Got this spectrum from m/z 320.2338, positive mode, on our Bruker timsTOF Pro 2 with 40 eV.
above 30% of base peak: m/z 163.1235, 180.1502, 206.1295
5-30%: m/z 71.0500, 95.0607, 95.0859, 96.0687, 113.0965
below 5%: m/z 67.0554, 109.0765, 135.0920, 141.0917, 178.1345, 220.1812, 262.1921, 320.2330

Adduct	[M+H]+
Neutral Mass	319.2260
Precursor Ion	C18H30N3O2+
Fragments	206.1295 C11H16N3O+, 180.1502 C10H18N3+, 163.1235 C10H15N2+
Formula	C18H29N3O2
Rdbe	6
Groups	amide; piperidine; imidazole
Smiles	CCC1OCCCC1C(=O)N1CCC(Cc2nccn2C)CC1
